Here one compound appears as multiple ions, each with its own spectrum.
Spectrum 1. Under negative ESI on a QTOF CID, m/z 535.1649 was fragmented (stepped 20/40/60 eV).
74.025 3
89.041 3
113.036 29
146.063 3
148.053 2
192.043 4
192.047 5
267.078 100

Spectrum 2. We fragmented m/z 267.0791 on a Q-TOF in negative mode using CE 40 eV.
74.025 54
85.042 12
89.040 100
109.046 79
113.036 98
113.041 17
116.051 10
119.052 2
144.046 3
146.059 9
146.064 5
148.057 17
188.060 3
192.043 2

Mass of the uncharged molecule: 268.0861 from 535.1649 as [2M-H]-, 268.0864 from 267.0791 as [M-H]-.
{"formula": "C12H13FN2O4", "fragments": "from the [M-H]- precursor, 148.057 C9H7FN-, 113.036 C4H5N2O2-, 109.046 C7H6F-, 89.040 C7H5-, 74.025 C2H4NO2-", "smiles": "Cc1ccc(F)c(C(=O)NCC(=O)NCC(=O)O)c1", "name": "2-{2-[(2-fluoro-5-methylphenyl)formamido]acetamido}acetic acid"}
